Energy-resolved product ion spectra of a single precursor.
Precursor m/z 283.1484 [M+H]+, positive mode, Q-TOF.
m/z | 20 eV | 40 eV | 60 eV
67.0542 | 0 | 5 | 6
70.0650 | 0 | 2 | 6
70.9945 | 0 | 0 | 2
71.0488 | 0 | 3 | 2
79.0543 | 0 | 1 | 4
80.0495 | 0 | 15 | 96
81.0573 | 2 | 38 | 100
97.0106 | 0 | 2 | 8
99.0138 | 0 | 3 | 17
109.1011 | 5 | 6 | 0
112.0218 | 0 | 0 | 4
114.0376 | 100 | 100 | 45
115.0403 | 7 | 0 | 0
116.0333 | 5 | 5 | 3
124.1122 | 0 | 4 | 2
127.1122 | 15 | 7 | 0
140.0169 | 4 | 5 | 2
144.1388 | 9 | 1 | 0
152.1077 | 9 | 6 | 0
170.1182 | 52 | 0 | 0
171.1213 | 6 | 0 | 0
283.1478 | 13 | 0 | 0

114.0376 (C5H8NS+) rules the low-energy spectrum, and 81.0573 (C5H7N+) rules the high-energy one.
Question: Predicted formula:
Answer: C14H22N2O2S
Question: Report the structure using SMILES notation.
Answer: Cc1cscc1NC(=O)NCCCC1CCCCO1
